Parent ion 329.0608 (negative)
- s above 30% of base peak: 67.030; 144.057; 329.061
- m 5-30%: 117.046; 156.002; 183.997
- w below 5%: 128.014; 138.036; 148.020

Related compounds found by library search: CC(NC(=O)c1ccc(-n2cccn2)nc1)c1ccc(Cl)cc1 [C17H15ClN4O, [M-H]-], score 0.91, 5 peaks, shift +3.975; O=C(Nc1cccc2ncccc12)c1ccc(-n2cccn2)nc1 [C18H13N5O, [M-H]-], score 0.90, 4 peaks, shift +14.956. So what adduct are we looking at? [M-H]-. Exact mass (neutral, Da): 330.0684. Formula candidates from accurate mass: C9H14N8O2S2 (-0.1 ppm), C12H17ClF2O6 (-0.3 ppm), C16H12ClFN4O (-0.9 ppm), C11H21Cl2N2O3P (+4.2 ppm), C11H15ClN6O2S (+4.6 ppm); 46 CHNOPSFCl formulas within 5 ppm. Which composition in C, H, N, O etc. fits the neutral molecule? C16H12ClFN4O. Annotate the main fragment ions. 183.997 C8H4ClFNO-; 156.002 C7H4ClFN-; 144.057 C8H6N3-; 128.014 C8H2NO-; 117.046 C7H5N2-; 67.030 C3H3N2-. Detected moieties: amide, benzene ring, pyridine, pyrazole, aryl fluoride, aryl chloride. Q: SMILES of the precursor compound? O=C(NCc1ccc(F)c(Cl)c1)c1ccc(-n2cccn2)nc1. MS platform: Orbitrap ID-X. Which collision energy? NCE 20/30/60 merged.
